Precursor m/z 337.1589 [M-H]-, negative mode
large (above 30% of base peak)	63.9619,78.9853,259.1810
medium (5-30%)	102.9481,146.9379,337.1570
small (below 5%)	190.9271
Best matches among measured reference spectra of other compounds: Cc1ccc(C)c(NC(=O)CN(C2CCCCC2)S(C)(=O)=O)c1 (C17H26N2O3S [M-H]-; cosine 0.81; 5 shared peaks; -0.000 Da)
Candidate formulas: C17H26N2O3S (-0.7 ppm), C12H27ClN6OS (+1.8 ppm), C14H24F2N2O5 (+2.5 ppm); 22 CHNOPSFCl formulas within 5 ppm
Deduce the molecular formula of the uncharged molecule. C17H26N2O3S
Resolved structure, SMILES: CC(NC(=O)CN(C1CCCCC1)S(C)(=O)=O)c1ccccc1
Which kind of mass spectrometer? Orbitrap ID-X
Which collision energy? merged NCE 20/30/60
